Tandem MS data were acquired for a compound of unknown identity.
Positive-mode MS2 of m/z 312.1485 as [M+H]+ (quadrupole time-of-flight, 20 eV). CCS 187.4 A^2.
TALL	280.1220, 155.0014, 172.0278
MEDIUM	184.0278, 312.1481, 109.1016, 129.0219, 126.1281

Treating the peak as [M+H]+ leaves a neutral of 312.1485 - 1.0073 = 311.1412 Da.
Elemental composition C15H22ClN3O2 (+3.8 ppm, RDBE 6), picked from 28 formulas within 10 ppm.
Taking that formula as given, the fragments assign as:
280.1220 C14H19ClN3O+, loss of methanol (CH4O)
184.0278 C7H7ClN3O+, loss of C8H16O
172.0278 C6H7ClN3O+, loss of C9H16O
155.0014 C6H4ClN2O+, loss of C9H19NO
129.0219 C5H6ClN2+, loss of C10H17NO2
126.1281 C8H16N+, loss of C7H7ClN2O2
109.1016 C8H13+, loss of C7H10ClN3O2
Suggested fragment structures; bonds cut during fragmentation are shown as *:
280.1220 *C1CCC(CCNC(=O)Nc2cncc(Cl)c2)CC1
184.0278 *CNC(=O)Nc1cncc(Cl)c1
172.0278 *NC(=O)Nc1cncc(Cl)c1
155.0014 *C(=O)Nc1cncc(Cl)c1
Solution: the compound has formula C15H22ClN3O2 and SMILES COC1CCC(CCNC(=O)Nc2cncc(Cl)c2)CC1.
